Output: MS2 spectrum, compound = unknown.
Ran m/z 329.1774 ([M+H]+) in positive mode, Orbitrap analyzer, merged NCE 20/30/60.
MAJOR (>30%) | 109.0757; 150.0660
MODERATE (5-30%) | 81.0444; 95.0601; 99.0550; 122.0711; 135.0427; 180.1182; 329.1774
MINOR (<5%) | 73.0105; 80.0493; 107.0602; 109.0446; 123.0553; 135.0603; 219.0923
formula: C18H21FN4O
smiles: CCc1ncc(NC(=O)N2CCC(Cc3ccc(F)cc3)C2)cn1
name: N-(2-ethylpyrimidin-5-yl)-3-[(4-fluorophenyl)methyl]pyrrolidine-1-carboxamide
